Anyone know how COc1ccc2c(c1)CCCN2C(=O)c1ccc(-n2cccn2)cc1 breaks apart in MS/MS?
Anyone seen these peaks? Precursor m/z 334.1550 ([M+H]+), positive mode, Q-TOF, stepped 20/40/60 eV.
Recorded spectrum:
116.050 27 C8H6N+
142.053 9 C9H6N2+
143.061 28 C9H7N2+
162.092 9 C10H12NO+
171.056 100 C10H7N2O+
334.155 62 C20H20N3O2+
